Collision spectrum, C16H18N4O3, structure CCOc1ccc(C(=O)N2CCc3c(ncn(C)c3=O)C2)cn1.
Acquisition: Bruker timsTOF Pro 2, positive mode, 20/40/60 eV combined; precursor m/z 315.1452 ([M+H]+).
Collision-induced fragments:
- 92.0498 | 4,
- 94.0291 | 20,
- 96.0444 | 4,
- 108.0446 | 3,
- 109.0767 | 3,
- 122.0242 | 87,
- 124.0397 | 10,
- 125.0715 | 5,
- 137.0715 | 14,
- 149.0713 | 9,
- 150.0556 | 6,
- 151.0512 | 10,
- 164.0817 | 7,
- 166.0979 | 28,
- 287.1145 | 61,
- 315.1460 | 100
